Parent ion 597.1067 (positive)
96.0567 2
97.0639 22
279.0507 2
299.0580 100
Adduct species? [2M+H]+
Based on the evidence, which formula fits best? C12H9F3N4S
Which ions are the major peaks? 299.0580 C12H10F3N4S+, 97.0639 C4H7N3+
What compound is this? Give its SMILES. Cn1cnnc1CSc1ccc(C#N)c(C(F)(F)F)c1
Can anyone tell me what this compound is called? 4-{[(4-methyl-4H-1,2,4-triazol-3-yl)methyl]sulfanyl}-2-(trifluoromethyl)benzonitrile
Which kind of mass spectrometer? Bruker timsTOF Pro 2
CE: stepped 20/40/60 eV
CCS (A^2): 209.8
